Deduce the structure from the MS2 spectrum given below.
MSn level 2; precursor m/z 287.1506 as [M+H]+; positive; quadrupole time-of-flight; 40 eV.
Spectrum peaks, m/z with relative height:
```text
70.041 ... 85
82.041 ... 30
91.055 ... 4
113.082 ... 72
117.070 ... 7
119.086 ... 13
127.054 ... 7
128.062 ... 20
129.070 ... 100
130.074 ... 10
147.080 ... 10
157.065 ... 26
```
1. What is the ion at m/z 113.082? C4H9N4+
2. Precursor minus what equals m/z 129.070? C5H10N4O2
3. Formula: C15H18N4O2
4. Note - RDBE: 9
5. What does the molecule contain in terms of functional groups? amide, alcohol, benzene ring
6. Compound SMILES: c12ccccc1CCC(O)(C(=O)N(C)Cc1nnc[nH]1)C2
